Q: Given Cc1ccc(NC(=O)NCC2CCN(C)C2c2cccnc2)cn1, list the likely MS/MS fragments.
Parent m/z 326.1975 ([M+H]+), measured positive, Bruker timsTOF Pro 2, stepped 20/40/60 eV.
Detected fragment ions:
80.050 4
84.081 4
92.050 3
96.081 5
119.024 2
120.082 3
132.081 2
135.056 100
163.125 3
192.150 35
326.198 2
Ion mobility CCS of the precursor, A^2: 182.8
